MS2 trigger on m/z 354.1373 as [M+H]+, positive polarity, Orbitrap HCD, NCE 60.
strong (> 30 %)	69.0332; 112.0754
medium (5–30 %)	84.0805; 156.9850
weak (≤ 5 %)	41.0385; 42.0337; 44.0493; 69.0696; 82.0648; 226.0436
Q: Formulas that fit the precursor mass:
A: C14H25Cl2F4N (0.0 ppm), C17H21ClFN3O2 (-1.7 ppm), C10H20F5N5OS (-2.4 ppm), C11H21F5N3O2P (+2.5 ppm), C10H18ClF2N9O (+2.6 ppm); 35 CHNOPSFCl formulas within 5 ppm
Q: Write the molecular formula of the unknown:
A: C17H21ClFN3O2
Q: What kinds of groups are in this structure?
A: amide; lactam; tertiary amine; benzene ring; piperazine; aryl fluoride; aryl chloride
Q: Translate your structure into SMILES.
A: O=C1CCCN1CCN1CCN(C(=O)c2ccc(Cl)cc2F)CC1
